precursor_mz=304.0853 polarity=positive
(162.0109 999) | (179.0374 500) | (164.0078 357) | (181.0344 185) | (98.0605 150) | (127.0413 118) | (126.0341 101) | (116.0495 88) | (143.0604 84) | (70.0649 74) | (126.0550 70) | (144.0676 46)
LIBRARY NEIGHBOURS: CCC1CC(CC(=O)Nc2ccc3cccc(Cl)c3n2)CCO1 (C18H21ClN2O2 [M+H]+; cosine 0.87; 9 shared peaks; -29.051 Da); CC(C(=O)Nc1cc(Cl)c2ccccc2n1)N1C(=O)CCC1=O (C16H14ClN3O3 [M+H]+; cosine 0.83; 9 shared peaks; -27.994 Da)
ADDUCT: [M+H]+
NEUTRAL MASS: 303.0775
CANDIDATE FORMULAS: C12H17NO6S (+1.2 ppm), C15H14ClN3O2 (+1.9 ppm), C12H18Cl2F3N (+3.9 ppm), C8H16F2N3O5P (-5.1 ppm); 51 CHNOPSFCl formulas within 10 ppm
FORMULA: C15H14ClN3O2
FRAGMENTS: 179.0374 C9H8ClN2+, 162.0109 C9H5ClN+, 98.0605 C5H8NO+
SMILES: O=C1CC(C(=O)Nc2ccc3cccc(Cl)c3n2)CCN1
INSTRUMENT: Bruker timsTOF Pro 2
COLLISION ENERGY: 60 eV
CCS: 163.6
